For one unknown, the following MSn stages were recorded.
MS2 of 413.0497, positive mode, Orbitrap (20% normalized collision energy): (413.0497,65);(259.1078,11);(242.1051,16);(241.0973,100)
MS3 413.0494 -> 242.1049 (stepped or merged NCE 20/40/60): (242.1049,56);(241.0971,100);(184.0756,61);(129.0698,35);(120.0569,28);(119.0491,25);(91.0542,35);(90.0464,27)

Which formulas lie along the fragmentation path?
C20H18BrN2O3+ -(C6H4BrO)-> C14H14N2O2+
ADDUCT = [M+H]+
FORMULA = C20H17BrN2O3
SMILES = COc1ccc(C(=O)Nc2cccnc2)cc1COc1ccccc1Br
